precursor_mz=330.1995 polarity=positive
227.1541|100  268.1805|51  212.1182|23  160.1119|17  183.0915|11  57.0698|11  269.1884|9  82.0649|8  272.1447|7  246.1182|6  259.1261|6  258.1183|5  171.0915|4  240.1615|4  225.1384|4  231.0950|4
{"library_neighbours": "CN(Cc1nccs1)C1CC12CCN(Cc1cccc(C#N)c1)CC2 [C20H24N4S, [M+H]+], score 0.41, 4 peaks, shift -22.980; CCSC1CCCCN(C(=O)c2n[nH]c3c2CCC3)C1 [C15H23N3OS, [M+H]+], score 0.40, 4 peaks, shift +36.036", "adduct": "[M+H]+", "candidate_formulas": "C17H29FNO2P (+0.7 ppm), C19H27N3S (-1.0 ppm), C13H26F3N3O3 (-1.2 ppm), C21H28ClN (+3.6 ppm), C11H26ClF2N7 (+4.8 ppm); 13 CHNOPSFCl formulas within 5 ppm", "formula": "C19H27N3S", "fragments": "268.1805 C17H22N3+; 227.1541 C15H19N2+; 212.1182 C13H14N3+", "rdbe": "8", "smiles": "CCSC1=NC2(CCNCC2)N=C1c1ccc(C(C)(C)C)cc1", "instrument": "Orbitrap ID-X", "collision_energy": "NCE 60"}
